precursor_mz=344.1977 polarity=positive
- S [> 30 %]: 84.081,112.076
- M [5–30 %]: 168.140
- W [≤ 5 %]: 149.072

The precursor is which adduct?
[M+H]+
Which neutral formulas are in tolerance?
C19H25N3O3 (+2.4 ppm), C11H30ClN7OS (-4.9 ppm), C14H26ClN7O (+4.9 ppm); 39 CHNOPSFCl formulas within 10 ppm
Molecular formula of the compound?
C19H25N3O3
Translate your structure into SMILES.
CCC(C)C(=O)N1CCCC(c2nc(-c3ccc(OC)cc3)no2)C1
Identify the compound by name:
1-{3-[3-(4-methoxyphenyl)-1,2,4-oxadiazol-5-yl]piperidin-1-yl}-2-methylbutan-1-one
Instrument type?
Bruker timsTOF Pro 2
Collision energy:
40 eV
CCS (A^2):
180.9
